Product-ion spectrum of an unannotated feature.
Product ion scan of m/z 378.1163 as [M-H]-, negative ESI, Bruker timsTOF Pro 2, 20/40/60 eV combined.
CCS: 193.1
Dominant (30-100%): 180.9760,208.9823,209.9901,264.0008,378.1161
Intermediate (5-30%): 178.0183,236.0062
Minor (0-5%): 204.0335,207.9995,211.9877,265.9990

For [M-H]- the neutral molecule weighs 378.1163 + 1.0073 = 379.1236.
Formula: C17H22ClN5OS, +0.6 ppm, RDBE 9 (one of 117 candidates at 10 ppm).
Top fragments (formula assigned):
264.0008 C11H7ClN3OS-, loss of C6H14N2
236.0062 C10H7ClN3S-, loss of C7H14N2O
209.9901 C8H5ClN3S-, loss of C9H16N2O
178.0183 C8H5ClN3-, loss of C9H16N2OS
Proposed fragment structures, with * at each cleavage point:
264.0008 *C(=O)C(C)Sc1nnc(-c2ccc(Cl)cc2)[nH]1
236.0062 *C(C)Sc1nnc(-c2ccc(Cl)cc2)[nH]1
209.9901 *Sc1nnc(-c2ccc(Cl)cc2)[nH]1
178.0183 *c1nnc(-c2ccc(Cl)cc2)[nH]1
We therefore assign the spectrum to n1nc(SC(C)C(=O)N2CCN(CC)CC2)[nH]c1-c1ccc(Cl)cc1, a compound of formula C17H22ClN5OS.
